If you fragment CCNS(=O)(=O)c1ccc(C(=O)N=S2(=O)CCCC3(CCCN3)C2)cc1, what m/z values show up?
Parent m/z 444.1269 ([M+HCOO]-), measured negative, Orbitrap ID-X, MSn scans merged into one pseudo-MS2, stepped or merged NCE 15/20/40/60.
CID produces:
HIGH, >30% at m/z 398.1222, 44.9978.
MID, 5-30% at m/z 289.0324, 274.0084, 61.9701, 41.9981.
LOW, <5% at m/z 334.1596.
